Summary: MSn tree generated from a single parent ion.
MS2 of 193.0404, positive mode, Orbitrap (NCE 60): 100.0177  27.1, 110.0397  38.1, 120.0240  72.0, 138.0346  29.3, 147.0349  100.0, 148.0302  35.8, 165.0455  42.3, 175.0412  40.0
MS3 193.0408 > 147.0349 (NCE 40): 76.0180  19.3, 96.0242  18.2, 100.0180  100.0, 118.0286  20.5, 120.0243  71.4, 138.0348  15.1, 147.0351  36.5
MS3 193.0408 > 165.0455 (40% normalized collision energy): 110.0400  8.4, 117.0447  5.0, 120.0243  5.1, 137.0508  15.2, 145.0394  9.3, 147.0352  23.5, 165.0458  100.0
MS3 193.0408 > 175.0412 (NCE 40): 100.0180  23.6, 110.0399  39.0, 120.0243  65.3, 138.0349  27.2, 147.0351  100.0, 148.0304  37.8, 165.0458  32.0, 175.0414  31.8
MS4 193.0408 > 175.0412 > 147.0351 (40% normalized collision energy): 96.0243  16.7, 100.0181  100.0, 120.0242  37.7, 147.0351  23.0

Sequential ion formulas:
C9H6FN2O2+ -(CH2O2)-> C8H4FN2+
C9H6FN2O2+ -(CO)-> C8H6FN2O+
Note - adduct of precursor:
[M+H]+
From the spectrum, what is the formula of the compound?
C9H5FN2O2
So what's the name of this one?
7-fluoroquinoxaline-5-carboxylic acid
Inferred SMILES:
O=C(O)c1cc(F)cc2nccnc12
